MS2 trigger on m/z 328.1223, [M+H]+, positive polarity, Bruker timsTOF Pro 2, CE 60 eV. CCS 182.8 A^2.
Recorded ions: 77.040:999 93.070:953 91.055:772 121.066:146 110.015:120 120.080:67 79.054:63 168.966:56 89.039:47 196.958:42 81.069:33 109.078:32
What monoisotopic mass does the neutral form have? 327.1140. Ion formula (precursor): C15H22NO5S+. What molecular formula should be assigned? C15H21NO5S. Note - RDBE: 6. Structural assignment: Cc1cccc(C(NS(=O)(=O)CC2CCCCO2)C(=O)O)c1.
